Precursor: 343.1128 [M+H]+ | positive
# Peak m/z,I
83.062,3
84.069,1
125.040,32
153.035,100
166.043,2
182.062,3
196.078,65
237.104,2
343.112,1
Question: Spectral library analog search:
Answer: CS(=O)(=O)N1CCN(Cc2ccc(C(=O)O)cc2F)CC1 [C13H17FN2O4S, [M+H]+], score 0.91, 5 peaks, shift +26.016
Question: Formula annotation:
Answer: C15H19FN2O4S
Question: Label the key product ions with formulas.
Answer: 196.078 C10H11FNO2+, 153.035 C8H6FO2+, 125.040 C7H6FO+
Question: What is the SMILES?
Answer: O=C(O)c1ccc(CN2CCN(S(=O)(=O)C3CC3)CC2)c(F)c1
Question: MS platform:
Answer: Bruker timsTOF Pro 2
Question: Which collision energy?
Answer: 40 eV
Question: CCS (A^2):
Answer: 178.9
